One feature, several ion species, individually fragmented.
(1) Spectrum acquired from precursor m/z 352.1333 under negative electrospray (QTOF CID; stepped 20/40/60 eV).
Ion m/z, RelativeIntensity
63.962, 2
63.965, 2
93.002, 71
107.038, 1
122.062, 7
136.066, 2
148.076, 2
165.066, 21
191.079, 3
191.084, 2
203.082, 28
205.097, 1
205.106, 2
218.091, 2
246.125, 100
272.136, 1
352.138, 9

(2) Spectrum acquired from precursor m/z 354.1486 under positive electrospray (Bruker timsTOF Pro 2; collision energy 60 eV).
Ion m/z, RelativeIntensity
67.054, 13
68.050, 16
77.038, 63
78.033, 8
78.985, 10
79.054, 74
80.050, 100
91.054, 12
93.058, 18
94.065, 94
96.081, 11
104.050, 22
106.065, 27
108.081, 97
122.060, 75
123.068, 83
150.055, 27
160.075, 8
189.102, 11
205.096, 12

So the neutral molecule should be 353.1406 from 352.1333 as [M-H]-; 353.1413 from 354.1486 as [M+H]+.
Empirical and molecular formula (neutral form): C16H23N3O4S
Fragment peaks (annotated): from the [M+H]+ precursor, 123.068 C7H9NO+, 122.060 C7H8NO+, 108.081 C7H10N+, 94.065 C6H8N+, 80.050 C5H6N+
Exam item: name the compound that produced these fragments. 6-ethyl-N-[2-(2-methanesulfonylethyl)-2-azabicyclo[2.1.1]hexan-5-yl]-2-oxo-1,2-dihydropyridine-4-carboxamide
Annotation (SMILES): C(=O)(NC1C2CC1N(CCS(C)(=O)=O)C2)c1cc(CC)[nH]c(=O)c1
